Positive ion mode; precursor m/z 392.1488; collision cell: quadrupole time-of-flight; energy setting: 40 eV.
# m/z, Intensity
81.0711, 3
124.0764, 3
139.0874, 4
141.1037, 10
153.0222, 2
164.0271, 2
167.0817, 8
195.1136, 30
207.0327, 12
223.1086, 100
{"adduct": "[M+H]+", "formula": "C18H22ClN5O3", "smiles": "NC(=O)NCC1CCCN(C(=O)CCc2nc(-c3ccc(Cl)cc3)no2)C1"}
